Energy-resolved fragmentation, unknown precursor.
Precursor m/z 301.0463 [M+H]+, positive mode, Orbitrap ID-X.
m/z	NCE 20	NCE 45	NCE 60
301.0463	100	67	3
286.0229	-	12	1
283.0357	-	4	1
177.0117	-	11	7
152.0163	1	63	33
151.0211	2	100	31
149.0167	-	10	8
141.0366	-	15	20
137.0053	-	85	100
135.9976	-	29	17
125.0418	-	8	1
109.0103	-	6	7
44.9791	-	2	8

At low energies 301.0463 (C15H13N2OS2+) dominates the spectrum; 137.0053 (C7H5OS+) does so at high energies.
- Peak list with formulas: 286.0229 C14H10N2OS2+, 177.0117 C8H5N2OS+, 152.0163 C7H6NOS+, 151.0211 C8H7OS+, 149.0167 C7H5N2S+, 137.0053 C7H5OS+, 135.9976 C7H4OS+
- Anyone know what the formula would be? C15H12N2OS2
- Connectivity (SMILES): CSc1cccc(C(=O)Nc2ccc3scnc3c2)c1
